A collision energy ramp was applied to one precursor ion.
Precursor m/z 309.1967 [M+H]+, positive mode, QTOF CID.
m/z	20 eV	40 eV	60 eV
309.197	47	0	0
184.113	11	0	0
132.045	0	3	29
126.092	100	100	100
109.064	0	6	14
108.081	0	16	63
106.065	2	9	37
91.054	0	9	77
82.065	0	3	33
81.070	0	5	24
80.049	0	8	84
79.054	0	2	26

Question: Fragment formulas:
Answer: 184.113 C13H14N+, 132.045 C8H6NO+, 126.092 C7H12NO+, 109.064 C7H9O+, 108.081 C7H10N+, 106.065 C7H8N+, 91.054 C7H7+, 82.065 C5H8N+
Question: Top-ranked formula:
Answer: C20H24N2O
Question: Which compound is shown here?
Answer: N-(2-benzylphenyl)-3-(pyrrolidin-2-yl)propanamide
Question: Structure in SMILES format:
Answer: O=C(CCC1CCCN1)Nc1ccccc1Cc1ccccc1
